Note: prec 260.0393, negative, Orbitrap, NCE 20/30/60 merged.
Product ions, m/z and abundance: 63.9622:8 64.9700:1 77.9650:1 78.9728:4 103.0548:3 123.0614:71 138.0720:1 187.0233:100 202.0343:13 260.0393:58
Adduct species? [M-H]-. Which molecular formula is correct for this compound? C10H12FNO4S. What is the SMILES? Cc1cc(F)cc(C)c1S(=O)(=O)NCC(=O)O.
